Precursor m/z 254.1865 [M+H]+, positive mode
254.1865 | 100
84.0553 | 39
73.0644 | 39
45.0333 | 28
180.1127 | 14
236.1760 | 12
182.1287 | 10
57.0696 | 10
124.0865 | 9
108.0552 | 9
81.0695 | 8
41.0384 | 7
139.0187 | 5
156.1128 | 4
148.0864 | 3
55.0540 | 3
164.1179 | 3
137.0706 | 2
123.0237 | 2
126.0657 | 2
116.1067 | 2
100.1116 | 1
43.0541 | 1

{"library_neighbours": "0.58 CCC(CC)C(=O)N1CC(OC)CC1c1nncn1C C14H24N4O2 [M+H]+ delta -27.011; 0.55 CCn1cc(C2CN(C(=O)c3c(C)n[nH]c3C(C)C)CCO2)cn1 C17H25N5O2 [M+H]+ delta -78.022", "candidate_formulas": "C13H23N3O2 (+0.8 ppm), C10H24FN3O3 (-3.7 ppm), C8H24ClN7 (+4.2 ppm)", "formula": "C13H23N3O2", "smiles": "COCC(C)n1ccc(NC(=O)CC(C)(C)C)n1", "instrument": "Orbitrap ID-X", "collision_energy": "stepped or merged NCE 20/45/60"}
